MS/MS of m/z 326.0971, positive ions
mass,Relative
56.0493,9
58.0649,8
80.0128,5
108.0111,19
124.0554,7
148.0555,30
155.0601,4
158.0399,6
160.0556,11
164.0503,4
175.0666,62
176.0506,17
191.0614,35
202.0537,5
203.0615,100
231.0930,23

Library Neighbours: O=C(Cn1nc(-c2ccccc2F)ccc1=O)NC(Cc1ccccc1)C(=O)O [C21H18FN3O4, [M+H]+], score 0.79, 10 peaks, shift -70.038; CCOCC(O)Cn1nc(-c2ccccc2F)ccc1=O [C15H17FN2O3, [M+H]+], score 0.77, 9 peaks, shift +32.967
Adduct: [M+H]+
Formula: C14H16FN3O3S
Smiles: CS(=O)(=O)NCCCn1nc(-c2ccc(F)cc2)ccc1=O
Instrument: Orbitrap ID-X
Collision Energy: NCE 60
